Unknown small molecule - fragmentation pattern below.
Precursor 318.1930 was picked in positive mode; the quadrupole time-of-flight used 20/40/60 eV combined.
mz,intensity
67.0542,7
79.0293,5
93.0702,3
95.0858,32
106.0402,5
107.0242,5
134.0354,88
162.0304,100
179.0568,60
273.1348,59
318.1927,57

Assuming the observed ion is [M+H]+, M is 318.1930 - 1.0073 = 317.1857 Da.
Of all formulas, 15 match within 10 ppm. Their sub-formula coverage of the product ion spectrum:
C11H26F3N5S -1.2 ppm, 60%
C16H23N5O2 +1.7 ppm, 100%
C11H24ClN9 +4.4 ppm, 99%
Spectrum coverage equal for C16H23N5O2 and C11H24ClN9. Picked C16H23N5O2, +1.7 ppm, RDBE 8.
What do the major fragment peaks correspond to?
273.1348 C14H17N4O2+, loss of dimethylamine or ethylamine (C2H7N)
179.0568 C7H7N4O2+, loss of C9H17N
162.0304 C7H4N3O2+, loss of C9H20N2
134.0354 C6H4N3O+, loss of C10H20N2O
106.0402 C5H4N3+, loss of C11H20N2O2
95.0858 C7H11+, loss of C9H13N5O2
67.0542 C5H7+, loss of C11H17N5O2
The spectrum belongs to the C16H23N5O2 compound CN(C)C1(CNC(=O)c2ccc3[nH]c(=O)[nH]c3n2)CCCCC1.
